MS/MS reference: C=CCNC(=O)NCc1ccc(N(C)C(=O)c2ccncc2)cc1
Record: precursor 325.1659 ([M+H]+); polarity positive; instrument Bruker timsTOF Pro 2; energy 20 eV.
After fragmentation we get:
[119.061  44 [C7H7N2+]; 213.103  10 [C13H13N2O+]; 225.103  100 [C14H13N2O+]; 242.129  2 [C14H16N3O+]; 268.109  16 [C15H14N3O2+]; 325.166  16 [C18H21N4O2+]]
CCS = 171.6
